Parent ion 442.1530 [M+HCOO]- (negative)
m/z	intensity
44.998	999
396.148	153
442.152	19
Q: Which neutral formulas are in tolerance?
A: C14H27F4NO5S (+0.5 ppm), C20H20FN5O3 (-0.6 ppm), C16H24F4N3O2P (+1.4 ppm), C22H24ClN3O2 (-2.3 ppm); 53 CHNOPSFCl formulas within 5 ppm
Q: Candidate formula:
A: C22H24ClN3O2
Q: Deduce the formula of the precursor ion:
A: C23H25ClN3O4-
Q: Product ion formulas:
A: 396.148 C22H23ClN3O2-
Q: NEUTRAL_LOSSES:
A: CH2O2 (formic acid from the adduct) to 396.148
Q: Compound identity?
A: N-[2-(4-CHLOROPHENYL)ETHYL]-5-METHYL-6-OXO-5H,6H,6AH,7H,8H,9H,10H-PYRIDO[1,2-A]QUINOXALINE-3-CARBOXAMIDE
Q: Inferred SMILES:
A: CN1C(=O)C2CCCCN2c2ccc(C(=O)NCCc3ccc(Cl)cc3)cc21
Q: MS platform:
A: Orbitrap ID-X
Q: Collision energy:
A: 15% (normalized)
